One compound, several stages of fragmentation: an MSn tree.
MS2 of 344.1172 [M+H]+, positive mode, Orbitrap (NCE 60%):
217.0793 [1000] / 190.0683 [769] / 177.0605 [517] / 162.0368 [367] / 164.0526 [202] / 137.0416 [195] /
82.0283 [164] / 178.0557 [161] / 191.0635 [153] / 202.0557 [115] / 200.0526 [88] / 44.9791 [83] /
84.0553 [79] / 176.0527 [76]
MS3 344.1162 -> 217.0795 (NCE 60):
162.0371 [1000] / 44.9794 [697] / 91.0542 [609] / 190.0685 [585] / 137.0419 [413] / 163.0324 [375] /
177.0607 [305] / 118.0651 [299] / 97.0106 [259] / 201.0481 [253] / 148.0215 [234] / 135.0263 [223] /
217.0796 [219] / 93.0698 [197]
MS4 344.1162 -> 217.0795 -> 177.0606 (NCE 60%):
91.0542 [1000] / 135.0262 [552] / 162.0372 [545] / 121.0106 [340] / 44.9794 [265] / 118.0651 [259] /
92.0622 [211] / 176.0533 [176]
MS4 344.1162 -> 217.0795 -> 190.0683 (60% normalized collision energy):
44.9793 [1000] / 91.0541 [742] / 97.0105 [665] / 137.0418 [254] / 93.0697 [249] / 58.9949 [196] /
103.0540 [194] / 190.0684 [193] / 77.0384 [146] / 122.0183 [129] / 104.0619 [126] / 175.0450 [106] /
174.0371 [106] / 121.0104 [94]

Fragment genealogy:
C16H18N5O2S+ -(C4H5N3O2)-> C12H13N2S+ -(C2H2N)-> C10H11NS+
C16H18N5O2S+ -(C4H5N3O2)-> C12H13N2S+ -(CHN)-> C11H12NS+
FORMULA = C16H17N5O2S
SMILES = Cc1ccc(C)c2sc(N3CC(OC(=O)c4cn(C)nn4)C3)nc12
